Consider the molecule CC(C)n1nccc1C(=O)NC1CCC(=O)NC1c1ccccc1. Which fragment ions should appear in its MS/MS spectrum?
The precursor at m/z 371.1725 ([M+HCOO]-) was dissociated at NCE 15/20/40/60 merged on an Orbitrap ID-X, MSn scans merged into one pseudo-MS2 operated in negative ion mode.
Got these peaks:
strong (>30%): 41.998 [CNO-] 67.030 [C3H3N2-] 325.167 [C18H21N4O2-]
medium (5-30%): 82.066 [C5H8N-]
weak (<5%): 44.998 82.030 [C4H4NO-] 110.036 [C4H4N3O-] 172.077 [C11H10NO-]
